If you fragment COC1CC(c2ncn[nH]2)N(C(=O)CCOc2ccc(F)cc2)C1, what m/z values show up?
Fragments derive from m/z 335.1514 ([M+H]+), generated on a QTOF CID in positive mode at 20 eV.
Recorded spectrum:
Strong (above 30% of base peak) | 169.1095, 335.1519 [C16H20FN4O3+]
Medium (5-30%) | 223.1199, 240.1043 [C12H15FNO3+], 137.0830
Weak (below 5%) | 100.0767 [C5H10NO+], 167.0517 [C9H8FO2+]
